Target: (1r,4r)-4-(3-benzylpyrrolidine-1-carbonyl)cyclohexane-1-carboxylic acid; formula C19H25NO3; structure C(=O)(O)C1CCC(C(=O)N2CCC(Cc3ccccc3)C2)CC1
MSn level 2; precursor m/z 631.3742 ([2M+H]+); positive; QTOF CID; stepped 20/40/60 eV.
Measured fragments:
{"mz": [316.1915, 298.1798, 270.1853, 162.1296, 162.0581, 145.1012], "rel": [100, 41, 32, 4, 4, 3], "label": ["C19H26NO3+", "", "", "C11H16N+", "C9H8NO2+", "C11H13+"]}
Collision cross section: 250.0
